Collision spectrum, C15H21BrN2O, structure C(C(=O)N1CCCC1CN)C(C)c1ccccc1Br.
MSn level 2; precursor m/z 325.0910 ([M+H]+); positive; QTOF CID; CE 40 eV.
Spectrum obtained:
peak_mz|RA|assignment
182.9813|100|C8H8Br+
84.0814|58|C5H10N+
104.0628|21|C8H8+
168.9657|17|C7H6Br+
308.0656|14|C15H19BrNO+
325.0926|4|C15H22BrN2O+
126.0921|3|C7H12NO+
103.0547|3|C8H7+
101.1084|3|C5H13N2+
242.0185|2|C10H13BrNO+
Collision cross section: 161.5
